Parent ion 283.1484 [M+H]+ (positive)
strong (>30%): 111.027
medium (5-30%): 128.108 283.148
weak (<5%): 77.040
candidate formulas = C14H19F5 (+1.5 ppm), C14H22N2O2S (+3.3 ppm), C12H24FO4P (+5.3 ppm), C9H23ClN6S (+6.3 ppm); 22 CHNOPSFCl formulas within 10 ppm
formula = C14H22N2O2S
smiles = Cc1ccsc1CNC(=O)CNC1CCOCC1C
instrument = Bruker timsTOF Pro 2
collision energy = 20/40/60 eV combined
ccs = 173.0
